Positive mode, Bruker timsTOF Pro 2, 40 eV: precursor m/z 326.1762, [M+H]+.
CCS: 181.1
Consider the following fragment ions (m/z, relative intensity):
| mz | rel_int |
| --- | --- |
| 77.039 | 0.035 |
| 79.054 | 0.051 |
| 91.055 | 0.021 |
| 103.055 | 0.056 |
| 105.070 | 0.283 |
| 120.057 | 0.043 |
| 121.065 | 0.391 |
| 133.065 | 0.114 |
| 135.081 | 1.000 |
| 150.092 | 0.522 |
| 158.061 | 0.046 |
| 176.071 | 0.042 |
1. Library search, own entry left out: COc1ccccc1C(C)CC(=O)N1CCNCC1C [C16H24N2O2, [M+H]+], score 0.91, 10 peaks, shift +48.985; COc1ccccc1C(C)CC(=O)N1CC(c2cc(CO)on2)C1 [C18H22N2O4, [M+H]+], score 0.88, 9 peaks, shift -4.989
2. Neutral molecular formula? C20H23NO3
3. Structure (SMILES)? C1c2cc(O)ccc2CCN1C(=O)CC(C)c1cccc(OC)c1
